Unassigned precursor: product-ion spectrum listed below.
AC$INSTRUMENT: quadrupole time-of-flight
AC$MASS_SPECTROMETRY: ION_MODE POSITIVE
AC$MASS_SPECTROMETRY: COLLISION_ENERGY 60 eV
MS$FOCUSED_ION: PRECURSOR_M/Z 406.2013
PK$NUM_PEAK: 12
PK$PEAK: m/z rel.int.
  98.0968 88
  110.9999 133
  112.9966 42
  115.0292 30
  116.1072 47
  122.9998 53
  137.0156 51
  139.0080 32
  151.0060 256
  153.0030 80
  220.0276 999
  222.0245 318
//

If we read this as [M+H]+, the neutral should be 406.2013 - 1.0073 = 405.1940 Da.
92 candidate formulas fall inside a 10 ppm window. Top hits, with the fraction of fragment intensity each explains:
C20H28ClN5O2 +2.1 ppm, 78%
C15H33F2N3O3S2 +2.2 ppm, 67%
C19H28N5O3P +2.6 ppm, 78%
C18H24FN7O3 +3.8 ppm, 69%
No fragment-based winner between C20H28ClN5O2 and C19H28N5O3P; C20H28ClN5O2 is assigned (+2.1 ppm, RDBE 9).
So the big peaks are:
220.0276 C10H7ClN3O+, loss of C10H22N2O
116.1072 C6H14NO+, loss of C14H15ClN4O
110.9999 C6H4Cl+, loss of C14H25N5O2
98.0968 C6H12N+, loss of C14H17ClN4O2
The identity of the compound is Cc1nn(-c2cccc(Cl)c2)nc1C(=O)NCC(C)(C)N1CC(C)OC(C)C1, formula C20H28ClN5O2.
